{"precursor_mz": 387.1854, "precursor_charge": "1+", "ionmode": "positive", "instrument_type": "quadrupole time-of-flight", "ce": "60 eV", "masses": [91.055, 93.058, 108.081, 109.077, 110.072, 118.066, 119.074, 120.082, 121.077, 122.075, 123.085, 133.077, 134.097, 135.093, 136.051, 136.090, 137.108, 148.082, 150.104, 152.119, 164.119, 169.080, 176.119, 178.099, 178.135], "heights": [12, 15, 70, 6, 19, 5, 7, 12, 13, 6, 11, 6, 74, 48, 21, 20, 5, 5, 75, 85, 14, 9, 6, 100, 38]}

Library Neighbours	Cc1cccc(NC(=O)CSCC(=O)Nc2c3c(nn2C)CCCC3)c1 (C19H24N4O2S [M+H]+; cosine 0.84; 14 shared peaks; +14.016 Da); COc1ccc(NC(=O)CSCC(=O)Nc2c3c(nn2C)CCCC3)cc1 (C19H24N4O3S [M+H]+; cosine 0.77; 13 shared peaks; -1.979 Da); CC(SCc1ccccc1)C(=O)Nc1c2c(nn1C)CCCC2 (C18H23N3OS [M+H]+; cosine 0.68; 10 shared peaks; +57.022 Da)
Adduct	[M+H]+
Formula	C20H26N4O2S
Fragments	178.099 C9H12N3O+, 152.119 C8H14N3+, 150.104 C8H12N3+
Smiles	Cc1ccc(NC(=O)CSC(C)C(=O)Nc2c3c(nn2C)CCCC3)cc1
